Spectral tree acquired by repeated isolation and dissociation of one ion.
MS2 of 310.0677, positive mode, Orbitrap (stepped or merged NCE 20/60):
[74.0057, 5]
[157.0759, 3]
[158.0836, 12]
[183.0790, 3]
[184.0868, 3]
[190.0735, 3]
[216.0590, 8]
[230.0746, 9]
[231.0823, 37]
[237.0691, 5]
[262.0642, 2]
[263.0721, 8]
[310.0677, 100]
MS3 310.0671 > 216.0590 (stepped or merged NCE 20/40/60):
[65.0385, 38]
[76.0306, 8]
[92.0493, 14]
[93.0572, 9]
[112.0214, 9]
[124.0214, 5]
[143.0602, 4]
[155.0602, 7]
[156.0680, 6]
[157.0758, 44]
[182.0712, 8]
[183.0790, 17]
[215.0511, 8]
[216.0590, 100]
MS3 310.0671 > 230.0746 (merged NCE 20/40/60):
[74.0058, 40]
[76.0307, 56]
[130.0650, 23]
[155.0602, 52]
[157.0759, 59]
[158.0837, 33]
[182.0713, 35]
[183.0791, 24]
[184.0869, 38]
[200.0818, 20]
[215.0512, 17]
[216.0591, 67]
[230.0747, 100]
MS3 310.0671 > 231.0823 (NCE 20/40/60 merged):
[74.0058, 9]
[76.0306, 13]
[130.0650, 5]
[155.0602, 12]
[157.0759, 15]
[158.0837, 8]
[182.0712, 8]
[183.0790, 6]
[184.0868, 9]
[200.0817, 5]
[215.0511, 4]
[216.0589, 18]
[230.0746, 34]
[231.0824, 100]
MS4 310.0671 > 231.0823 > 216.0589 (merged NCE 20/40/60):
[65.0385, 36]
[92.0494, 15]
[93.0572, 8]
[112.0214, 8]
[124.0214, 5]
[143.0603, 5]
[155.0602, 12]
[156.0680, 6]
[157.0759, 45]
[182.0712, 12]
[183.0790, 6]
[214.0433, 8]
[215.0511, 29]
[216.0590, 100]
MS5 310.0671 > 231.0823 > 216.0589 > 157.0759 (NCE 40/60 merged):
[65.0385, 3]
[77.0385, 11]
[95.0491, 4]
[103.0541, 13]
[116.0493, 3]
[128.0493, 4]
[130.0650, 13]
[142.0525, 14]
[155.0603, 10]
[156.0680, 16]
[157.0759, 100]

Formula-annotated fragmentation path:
C13H16N3O2S2+ -(C2H6O2S)-> C11H10N3S+
C13H16N3O2S2+ -(CH4O2S)-> C12H12N3S+
C13H16N3O2S2+ -(CH3O2S)-> C12H13N3S+ -(CH3)-> C11H10N3S+ -(CHNS)-> C10H9N2+
Adduct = [M+H]+
Formula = C13H15N3O2S2
Smiles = CSc1ncc(C)c(Nc2ccc(S(C)(=O)=O)cc2)n1
